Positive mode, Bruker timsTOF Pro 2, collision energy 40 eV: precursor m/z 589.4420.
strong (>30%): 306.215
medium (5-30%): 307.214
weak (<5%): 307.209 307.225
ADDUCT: [2M+Na]+
FORMULA: C15H29N3O2
FRAGMENTS: 306.215 C15H29N3NaO2+
RDBE: 3
